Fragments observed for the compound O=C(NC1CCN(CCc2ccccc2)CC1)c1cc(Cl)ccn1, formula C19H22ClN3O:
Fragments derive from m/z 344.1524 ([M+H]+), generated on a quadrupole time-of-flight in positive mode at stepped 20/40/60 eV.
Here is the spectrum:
n,m/z,Rel. Int.
1,344.153,100
2,105.070,72
3,188.144,40
4,103.055,7
5,79.055,7
6,77.039,7
7,111.995,2
8,186.128,2
9,139.006,2
